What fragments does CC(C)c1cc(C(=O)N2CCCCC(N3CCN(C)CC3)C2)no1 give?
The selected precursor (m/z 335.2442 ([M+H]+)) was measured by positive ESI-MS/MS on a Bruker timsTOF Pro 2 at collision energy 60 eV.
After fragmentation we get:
peak_mz	Relative intensity
235.144	29
156.066	25
138.056	1000
124.077	79
101.108	28
98.097	23
96.082	99
94.066	43
82.066	50
82.030	37
81.071	104
80.051	23
79.056	104
77.040	38
Ion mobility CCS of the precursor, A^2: 184.3
